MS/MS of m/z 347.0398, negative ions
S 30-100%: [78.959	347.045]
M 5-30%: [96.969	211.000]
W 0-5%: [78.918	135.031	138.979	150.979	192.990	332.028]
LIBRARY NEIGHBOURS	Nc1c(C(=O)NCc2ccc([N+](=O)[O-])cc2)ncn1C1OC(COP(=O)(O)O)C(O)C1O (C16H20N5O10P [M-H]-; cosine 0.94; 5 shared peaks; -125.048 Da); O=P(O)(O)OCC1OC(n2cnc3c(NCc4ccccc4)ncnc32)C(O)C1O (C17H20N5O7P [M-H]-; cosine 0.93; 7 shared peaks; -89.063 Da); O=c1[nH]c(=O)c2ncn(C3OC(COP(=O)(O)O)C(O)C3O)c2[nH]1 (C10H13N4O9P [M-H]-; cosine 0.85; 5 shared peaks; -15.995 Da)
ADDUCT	[M-H]-
NEUTRAL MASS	348.0471
FORMULA	C10H13N4O8P
FRAGMENTS	150.979 C3H4O5P-; 135.031 C5H3N4O-; 96.969 H2O4P-; 78.959 O3P-
DIAGNOSTIC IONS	96.969 = dihydrogen phosphate, 78.959 = metaphosphate
CLASS	Purine nucleotides / Purine ribonucleotides
SMILES	OC1C(O)C(COP(=O)(O)O)OC1n1cnc2c(=O)nc[nH]c21
NAME	IMP
INSTRUMENT	Orbitrap ID-X
COLLISION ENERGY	NCE 20
